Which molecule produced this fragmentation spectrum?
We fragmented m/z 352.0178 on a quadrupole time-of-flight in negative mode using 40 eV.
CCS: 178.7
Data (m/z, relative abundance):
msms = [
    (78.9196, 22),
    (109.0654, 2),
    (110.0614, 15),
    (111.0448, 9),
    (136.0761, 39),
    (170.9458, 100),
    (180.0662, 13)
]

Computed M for [M-H]-: 352.0178 + 1.0073 = 353.0251
The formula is C15H16BrNO4 (-3.4 ppm, RDBE 8).
Main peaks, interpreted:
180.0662 C9H10NO3-, loss of C6H5BrO
170.9458 C6H4BrO-, loss of C9H11NO3
136.0761 C8H10NO-, loss of C7H5BrO3
110.0614 C6H8NO-, loss of C9H7BrO3
78.9196 Br-, loss of C15H15NO4; bromide
Q: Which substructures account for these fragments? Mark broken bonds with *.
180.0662 *C(CNC(=O)C1CC=CC1)C(=O)O
170.9458 *Oc1ccc(Br)cc1
136.0761 *C(*)CNC(=O)C1CC=CC1
110.0614 *NC(=O)C1CC=CC1
The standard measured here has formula C15H16BrNO4 and structure O=C(NCC(Oc1ccc(Br)cc1)C(=O)O)C1CC=CC1.
